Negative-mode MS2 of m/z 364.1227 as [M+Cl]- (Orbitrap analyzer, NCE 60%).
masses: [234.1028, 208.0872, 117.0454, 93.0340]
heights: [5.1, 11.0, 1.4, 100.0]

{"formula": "C21H19N3O", "fragments": "234.1028 C15H12N3-; 208.0872 C13H10N3-; 93.0340 C6H5O-", "smiles": "c1ccc(Nc2nc3ccccc3n2CCOc2ccccc2)cc1", "name": "N-[1-(2-phenoxyethyl)-1H-benzimidazol-2-yl]-N-phenylamine"}
